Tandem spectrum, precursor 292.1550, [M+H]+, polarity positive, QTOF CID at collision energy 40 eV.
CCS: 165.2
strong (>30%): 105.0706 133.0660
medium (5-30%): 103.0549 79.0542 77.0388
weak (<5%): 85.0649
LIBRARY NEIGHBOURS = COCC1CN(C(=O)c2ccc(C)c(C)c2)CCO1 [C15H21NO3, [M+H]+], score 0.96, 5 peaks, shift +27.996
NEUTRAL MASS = 291.1471
FORMULA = C16H21NO4
PRECURSOR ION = C16H22NO4+
DIAGNOSTIC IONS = 77.0388 = phenyl
SMILES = Cc1cccc(C(=O)N(CC(=O)O)C2CCOCC2)c1C
